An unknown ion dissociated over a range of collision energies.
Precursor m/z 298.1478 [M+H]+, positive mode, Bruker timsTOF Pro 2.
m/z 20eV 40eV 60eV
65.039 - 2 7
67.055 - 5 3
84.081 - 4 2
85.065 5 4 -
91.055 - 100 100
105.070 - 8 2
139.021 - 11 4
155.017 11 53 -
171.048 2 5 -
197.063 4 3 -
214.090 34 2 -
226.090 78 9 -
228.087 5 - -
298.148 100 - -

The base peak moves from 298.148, C15H24NO3S+, at the lowest energy to 91.055, C7H7+, at the highest.
Formula	C15H23NO3S
Smiles	Cc1ccc(S(=O)(=O)CC(C)NC2CCOCC2)cc1
Name	N-[1-(4-methylbenzenesulfonyl)propan-2-yl]oxan-4-amine
